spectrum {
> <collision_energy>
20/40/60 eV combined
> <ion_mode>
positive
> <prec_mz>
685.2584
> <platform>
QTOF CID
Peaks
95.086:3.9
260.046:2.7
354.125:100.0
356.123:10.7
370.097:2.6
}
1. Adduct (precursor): [2M+Na]+
2. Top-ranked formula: C17H21N3O2S
3. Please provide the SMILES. CN(C(C1CC1)C1CC1)S(=O)(=O)c1cnn(-c2ccccc2)c1
